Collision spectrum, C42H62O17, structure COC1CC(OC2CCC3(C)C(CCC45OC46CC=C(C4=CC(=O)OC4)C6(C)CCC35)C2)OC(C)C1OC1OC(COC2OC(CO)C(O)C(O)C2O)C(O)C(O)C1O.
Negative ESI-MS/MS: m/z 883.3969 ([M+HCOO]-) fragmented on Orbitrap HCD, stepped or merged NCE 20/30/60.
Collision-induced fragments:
59.0135 29
71.0135 74
73.0292 20
85.0292 37
89.0241 45
101.0242 100
113.0242 50
119.0349 26
125.0243 17
143.0350 18
161.0456 79
323.0973 16
